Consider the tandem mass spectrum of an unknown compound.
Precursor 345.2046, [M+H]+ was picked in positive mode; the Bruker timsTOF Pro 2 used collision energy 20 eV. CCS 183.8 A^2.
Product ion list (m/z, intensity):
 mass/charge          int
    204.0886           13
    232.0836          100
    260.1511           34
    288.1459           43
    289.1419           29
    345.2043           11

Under [M+H]+, neutral M equals 345.2046 - 1.0073 = 344.1973 Da.
10 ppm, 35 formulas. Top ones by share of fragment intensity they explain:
C15H29N4O3P -1.2 ppm, 100%
C17H24N6O2 +3.6 ppm, 100%
C12H25ClN10 +6.1 ppm, 100%
C16H28N2O6 +7.5 ppm, 100%
Coverage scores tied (C17H24N6O2, C12H25ClN10); formula set to C17H24N6O2 (+3.6 ppm, RDBE 9).
My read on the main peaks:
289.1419 C13H17N6O2+, loss of butene (C4H8)
288.1459 C14H18N5O2+, loss of C3H7N
260.1511 C13H18N5O+, loss of C4H7NO
232.0836 C10H10N5O2+, loss of C7H15N
204.0886 C9H10N5O+, loss of C8H15NO
The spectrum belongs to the C17H24N6O2 compound N1(c2nc3c(cnn3C(C)(C)C)c(=O)[nH]2)CCCC1C(=O)NC1CC1.
